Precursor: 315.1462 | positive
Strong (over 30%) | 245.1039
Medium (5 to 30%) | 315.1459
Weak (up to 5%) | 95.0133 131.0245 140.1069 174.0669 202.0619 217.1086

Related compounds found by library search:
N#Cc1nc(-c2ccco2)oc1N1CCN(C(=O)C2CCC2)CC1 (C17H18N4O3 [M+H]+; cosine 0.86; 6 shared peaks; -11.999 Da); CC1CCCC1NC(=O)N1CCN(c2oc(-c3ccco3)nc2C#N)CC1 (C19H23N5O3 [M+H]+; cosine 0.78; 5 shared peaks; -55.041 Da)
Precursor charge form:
[M+H]+
Neutral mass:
314.1379
Formula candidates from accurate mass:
C10H24Cl2N6O (+0.2 ppm), C13H25ClF2N2S (-1.8 ppm), C16H18N4O3 (+3.3 ppm), C13H22ClF3N2O (+5.2 ppm); 40 CHNOPSFCl formulas within 10 ppm
From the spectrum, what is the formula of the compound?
C16H18N4O3
Determine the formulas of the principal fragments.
245.1039 C12H13N4O2+; 202.0619 C10H8N3O2+; 131.0245 C7H3N2O+
Translate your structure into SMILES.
CC(C)C(=O)N1CCN(c2oc(-c3ccco3)nc2C#N)CC1
Instrument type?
Bruker timsTOF Pro 2
Energy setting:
stepped 20/40/60 eV
